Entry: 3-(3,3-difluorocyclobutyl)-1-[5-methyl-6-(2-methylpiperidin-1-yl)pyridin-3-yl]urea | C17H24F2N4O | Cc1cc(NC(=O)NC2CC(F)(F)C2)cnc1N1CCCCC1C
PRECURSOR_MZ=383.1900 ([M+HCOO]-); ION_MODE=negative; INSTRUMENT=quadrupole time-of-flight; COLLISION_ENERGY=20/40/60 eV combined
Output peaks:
major [above 30% of base peak]: 204.151 [C12H18N3-], 337.185 [C17H23F2N4O-]
moderate [5-30%]: 121.065, 147.080, 317.178 [C17H22FN4O-]
minor [below 5%]: 66.034 [C4H4N-], 86.041 [C4H5FN-], 297.171 [C17H21N4O-]
Collision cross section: 199.2
